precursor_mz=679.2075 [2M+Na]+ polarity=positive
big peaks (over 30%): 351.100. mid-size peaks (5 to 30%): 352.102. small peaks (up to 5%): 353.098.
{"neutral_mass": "328.1093", "formula": "C14H20N2O5S", "instrument": "Bruker timsTOF Pro 2", "collision_energy": "20/40/60 eV combined", "ccs": "259.7"}
